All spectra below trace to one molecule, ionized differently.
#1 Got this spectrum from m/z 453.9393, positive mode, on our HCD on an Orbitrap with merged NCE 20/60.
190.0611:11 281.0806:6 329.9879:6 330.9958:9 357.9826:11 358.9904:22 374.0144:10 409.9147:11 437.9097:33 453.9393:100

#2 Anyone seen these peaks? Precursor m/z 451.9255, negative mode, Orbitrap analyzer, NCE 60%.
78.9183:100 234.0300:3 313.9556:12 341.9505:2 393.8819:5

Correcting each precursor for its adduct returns 452.9320 from 453.9393 as [M+H]+; 452.9328 from 451.9255 as [M-H]-.
{"formula": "C16H13Br2N3O3", "fragments": "from the [M+H]+ precursor, 437.9097 C15H10Br2N3O3+; 409.9147 C14H10Br2N3O2+; 358.9904 C15H10BrN3O3+; 357.9826 C15H9BrN3O3+; 190.0611 C9H8N3O2+", "smiles": "Brc1cc(Nc2ncnc3cc(OC)c(OC)cc23)cc(Br)c1O", "name": "WHI-P97"}
